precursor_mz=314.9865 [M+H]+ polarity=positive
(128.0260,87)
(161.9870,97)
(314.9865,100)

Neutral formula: C13H9Cl3N2O
Fragment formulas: 161.9870 C6H6Cl2N+, 128.0260 C6H7ClN+
Please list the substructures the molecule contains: urea, benzene ring, aryl chloride
Putative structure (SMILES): O=C(Nc1ccc(Cl)cc1)Nc1ccc(Cl)c(Cl)c1
Identify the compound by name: Triclocarban
Which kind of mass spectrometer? Orbitrap ID-X
Energy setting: 20% (normalized)
